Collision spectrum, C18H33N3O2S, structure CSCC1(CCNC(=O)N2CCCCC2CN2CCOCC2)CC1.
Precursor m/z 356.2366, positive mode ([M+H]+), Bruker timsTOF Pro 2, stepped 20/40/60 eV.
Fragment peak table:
185.1655	100
98.0970	48
356.2374	29
269.1687	28
129.0737	25
81.0706	13
153.1027	11
79.0549	4
